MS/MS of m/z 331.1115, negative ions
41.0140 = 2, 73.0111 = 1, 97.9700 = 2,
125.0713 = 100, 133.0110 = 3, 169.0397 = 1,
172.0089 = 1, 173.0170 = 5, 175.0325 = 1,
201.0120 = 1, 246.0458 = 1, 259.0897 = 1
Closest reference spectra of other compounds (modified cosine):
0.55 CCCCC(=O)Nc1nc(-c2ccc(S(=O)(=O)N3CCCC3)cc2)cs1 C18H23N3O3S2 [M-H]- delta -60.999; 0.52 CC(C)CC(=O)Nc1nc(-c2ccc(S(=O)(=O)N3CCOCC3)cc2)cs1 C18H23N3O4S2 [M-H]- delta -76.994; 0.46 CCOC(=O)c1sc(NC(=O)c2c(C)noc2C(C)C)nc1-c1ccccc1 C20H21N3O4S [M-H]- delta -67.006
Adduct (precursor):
[M-H]-
Which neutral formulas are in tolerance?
C18H13FN6 (+0.6 ppm), C12H20F4N2O2S (+1.9 ppm), C17H20N2O3S (-2.1 ppm), C11H19F3N2O6 (-2.2 ppm), C19H21ClO3 (+2.6 ppm); 38 CHNOPSFCl formulas within 5 ppm
Deduce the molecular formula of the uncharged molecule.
C17H20N2O3S
Deduce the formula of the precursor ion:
C17H19N2O3S-
Which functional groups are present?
ester; amide; benzene ring; thiazole
Predicted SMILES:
CCCCC(=O)Nc1nc(-c2ccccc2)c(C(=O)OCC)s1
Instrument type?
Orbitrap ID-X
CE:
NCE 60
